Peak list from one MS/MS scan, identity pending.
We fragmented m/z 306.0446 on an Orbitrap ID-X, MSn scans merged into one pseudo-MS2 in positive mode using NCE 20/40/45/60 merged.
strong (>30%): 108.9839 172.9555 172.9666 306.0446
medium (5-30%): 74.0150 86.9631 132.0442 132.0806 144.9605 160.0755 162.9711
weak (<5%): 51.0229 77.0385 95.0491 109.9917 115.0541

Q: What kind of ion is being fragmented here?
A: [M+H]+
Q: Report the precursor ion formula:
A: C16H14Cl2NO+
Q: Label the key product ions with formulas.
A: 172.9555 C7H3Cl2O+, 160.0755 C10H10NO+, 132.0442 C8H6NO+, 108.9839 C6H2Cl+, 74.0150 C6H2+
Q: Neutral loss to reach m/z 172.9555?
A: C9H11N
Q: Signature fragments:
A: 77.0385 = phenyl
Q: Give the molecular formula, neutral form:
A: C16H13Cl2NO
Q: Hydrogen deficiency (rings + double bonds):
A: 10
Q: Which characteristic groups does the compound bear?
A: amide; benzene ring; aryl chloride
Q: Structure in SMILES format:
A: O=C(c1c(Cl)cccc1Cl)N1CCCc2ccccc21
